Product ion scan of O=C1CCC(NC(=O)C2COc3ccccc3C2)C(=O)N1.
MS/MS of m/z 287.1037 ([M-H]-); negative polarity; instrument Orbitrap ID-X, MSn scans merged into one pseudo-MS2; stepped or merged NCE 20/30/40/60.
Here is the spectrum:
minor at m/z 147.045,159.045.
moderate at m/z 67.030,82.030,119.050,131.050,133.066,181.062,287.104.
major at m/z 41.998,109.041,127.051.
